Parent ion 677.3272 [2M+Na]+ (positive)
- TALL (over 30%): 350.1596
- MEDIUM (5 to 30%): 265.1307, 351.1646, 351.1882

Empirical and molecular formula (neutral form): C17H21N5O2. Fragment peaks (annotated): 350.1596 C17H21N5NaO2+; 265.1307 C15H18N2NaO+. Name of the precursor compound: 2-(2-{3-hydroxy-3-[(1H-1,2,3-triazol-1-yl)methyl]piperidin-1-yl}ethoxy)benzonitrile. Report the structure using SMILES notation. N#Cc1ccccc1OCCN1CCCC(O)(Cn2ccnn2)C1. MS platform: Bruker timsTOF Pro 2. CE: 40 eV. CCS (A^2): 251.6.
